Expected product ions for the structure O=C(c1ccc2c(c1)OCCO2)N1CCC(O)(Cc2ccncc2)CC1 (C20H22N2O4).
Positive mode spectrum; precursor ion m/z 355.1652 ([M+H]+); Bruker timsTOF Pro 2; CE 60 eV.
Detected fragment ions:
abundant | 94.066 [C6H8N+]; 107.013 [C6H3O2+]; 135.045 [C8H7O2+]; 163.040 [C9H7O3+]
less abundant | 77.039 [C6H5+]; 79.055 [C6H7+]; 93.058 [C6H7N+]
low abundance | 78.034 [C5H4N+]; 79.041 [C5H5N+]; 130.066 [C9H8N+]; 143.074 [C10H9N+]; 158.097 [C11H12N+]
Collision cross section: 194.5
